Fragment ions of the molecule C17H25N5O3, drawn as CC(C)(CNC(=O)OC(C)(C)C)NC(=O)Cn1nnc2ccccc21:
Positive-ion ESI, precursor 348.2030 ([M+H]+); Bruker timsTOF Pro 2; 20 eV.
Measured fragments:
# Mass	I	assignment
248.1513	1.00	C12H18N5O+
231.1249	0.31	C12H15N4O+
292.1417	0.30	C13H18N5O3+
230.1414	0.29	C12H16N5+
348.2038	0.20	C17H26N5O3+
149.0715	0.10
203.1188	0.10
220.1451	0.05
